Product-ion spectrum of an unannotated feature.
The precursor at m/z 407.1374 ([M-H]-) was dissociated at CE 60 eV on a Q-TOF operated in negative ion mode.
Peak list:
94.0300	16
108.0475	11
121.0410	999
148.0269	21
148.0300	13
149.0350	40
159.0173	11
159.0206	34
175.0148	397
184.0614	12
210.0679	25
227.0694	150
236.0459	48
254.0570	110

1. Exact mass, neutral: 408.1434
2. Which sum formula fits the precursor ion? C21H19N4O5-
3. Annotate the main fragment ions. 254.0570 C13H8N3O3-, 236.0459 C13H6N3O2-, 149.0350 C7H5N2O2-, 121.0410 C6H5N2O-
4. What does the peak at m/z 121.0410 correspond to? C6H5N2O-
5. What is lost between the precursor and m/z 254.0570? C8H11NO2
6. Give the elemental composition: C21H20N4O5
7. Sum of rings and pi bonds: 14
8. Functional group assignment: amide; methoxy; benzene ring; pyridine; furan
9. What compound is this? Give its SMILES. COc1cc(NC(=O)C(C)NC(=O)c2ccoc2)ccc1NC(=O)c1cccnc1
10. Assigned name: N-(4-{2-[(furan-3-yl)formamido]propanamido}-2-methoxyphenyl)pyridine-3-carboxamide
